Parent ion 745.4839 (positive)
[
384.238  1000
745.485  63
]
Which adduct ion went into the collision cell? [2M+Na]+. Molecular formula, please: C19H31N5O2. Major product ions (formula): 384.238 C19H31N5NaO2+. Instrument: Bruker timsTOF Pro 2. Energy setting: 20 eV. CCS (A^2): 266.4.
